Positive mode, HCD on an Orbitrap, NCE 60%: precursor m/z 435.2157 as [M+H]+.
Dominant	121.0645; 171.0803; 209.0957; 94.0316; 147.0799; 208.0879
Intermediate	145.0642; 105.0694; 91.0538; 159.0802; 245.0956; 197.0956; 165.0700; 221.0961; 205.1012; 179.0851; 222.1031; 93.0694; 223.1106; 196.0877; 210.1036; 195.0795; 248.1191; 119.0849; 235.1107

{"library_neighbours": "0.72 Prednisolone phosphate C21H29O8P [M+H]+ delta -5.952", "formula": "C24H31FO6", "fragments": "209.0957 C15H13O+; 171.0803 C12H11O+; 159.0802 C11H11O+; 147.0799 C10H11O+; 145.0642 C10H9O+; 121.0645 C8H9O+; 105.0694 C8H9+; 91.0538 C7H7+", "smiles": "CC1(C)OC2CC3C4CC(F)C5=CC(=O)C=CC5(C)C4C(O)CC3(C)C2(C(=O)CO)O1", "name": "flunisolide"}
